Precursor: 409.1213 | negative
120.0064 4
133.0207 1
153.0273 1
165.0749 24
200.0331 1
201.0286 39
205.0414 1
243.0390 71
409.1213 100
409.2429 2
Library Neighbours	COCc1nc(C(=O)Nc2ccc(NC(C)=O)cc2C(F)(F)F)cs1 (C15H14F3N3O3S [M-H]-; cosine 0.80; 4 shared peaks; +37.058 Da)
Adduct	[M-H]-
Candidate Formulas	C16H24ClF5O4 (+0.6 ppm), C20H21F3N2O2S (+2.4 ppm), C20H16F2N6O2 (-4.2 ppm), C19H29ClF2OS2 (-7.5 ppm), C18H20F6N2S (+8.4 ppm); 205 CHNOPSFCl formulas within 10 ppm
Formula	C20H21F3N2O2S
Fragments	243.0390 C10H6F3N2O2-; 201.0286 C8H4F3N2O-; 165.0749 C10H13S-
Smiles	CC(=O)Nc1ccc(NC(=O)c2cc3c(s2)CCCCCC3)c(C(F)(F)F)c1
Instrument	Bruker timsTOF Pro 2
Collision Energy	stepped 20/40/60 eV
Ccs	201.6
